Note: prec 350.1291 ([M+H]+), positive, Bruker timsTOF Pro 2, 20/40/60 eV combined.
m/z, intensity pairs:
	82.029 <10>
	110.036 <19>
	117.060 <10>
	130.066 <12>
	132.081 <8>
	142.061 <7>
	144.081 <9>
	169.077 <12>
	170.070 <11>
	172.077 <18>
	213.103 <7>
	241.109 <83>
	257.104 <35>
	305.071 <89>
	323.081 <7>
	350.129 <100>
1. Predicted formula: C15H19N5O3S
2. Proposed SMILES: CN(C)S(=O)(=O)c1ccc2c(c1)CCCN2C(=O)c1cnnn1C
3. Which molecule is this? N,N-dimethyl-1-(1-methyl-1H-1,2,3-triazole-5-carbonyl)-1,2,3,4-tetrahydroquinoline-6-sulfonamide
